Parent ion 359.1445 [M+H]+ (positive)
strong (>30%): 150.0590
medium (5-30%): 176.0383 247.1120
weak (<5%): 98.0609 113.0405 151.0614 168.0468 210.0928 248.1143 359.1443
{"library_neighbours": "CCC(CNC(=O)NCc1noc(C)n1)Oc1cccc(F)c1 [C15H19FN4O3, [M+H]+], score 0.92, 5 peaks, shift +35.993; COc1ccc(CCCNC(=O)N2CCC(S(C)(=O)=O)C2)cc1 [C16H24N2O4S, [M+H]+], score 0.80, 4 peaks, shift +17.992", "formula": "C16H23FN2O4S", "rdbe": "6", "groups": "sulfone; urea; benzene ring; aryl fluoride", "smiles": "CCC(CNC(=O)N1CCS(=O)(=O)CC1C)Oc1cccc(F)c1", "instrument": "Bruker timsTOF Pro 2", "collision_energy": "20 eV", "ccs": "184.2"}
